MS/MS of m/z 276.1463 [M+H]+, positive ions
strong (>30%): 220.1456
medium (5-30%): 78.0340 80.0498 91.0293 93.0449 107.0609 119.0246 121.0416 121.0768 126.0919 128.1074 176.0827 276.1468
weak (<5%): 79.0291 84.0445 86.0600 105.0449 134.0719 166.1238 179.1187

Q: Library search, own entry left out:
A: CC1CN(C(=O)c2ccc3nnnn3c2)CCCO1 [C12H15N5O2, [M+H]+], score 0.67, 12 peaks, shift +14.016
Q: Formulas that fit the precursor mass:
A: C8H20F3N5S (-0.5 ppm), C13H17N5O2 (+2.9 ppm), C11H22N3O3P (-3.1 ppm), C12H22ClN3O2 (-3.7 ppm), C8H18ClN9 (+6.0 ppm); 12 CHNOPSFCl formulas within 10 ppm
Q: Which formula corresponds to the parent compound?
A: C13H17N5O2
Q: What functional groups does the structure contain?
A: amide; pyridine; morpholine
Q: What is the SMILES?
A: CCCC1CN(C(=O)c2ccc3nnnn3c2)CCO1
Q: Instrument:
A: Bruker timsTOF Pro 2
Q: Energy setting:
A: 20/40/60 eV combined
Q: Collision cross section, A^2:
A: 171.7
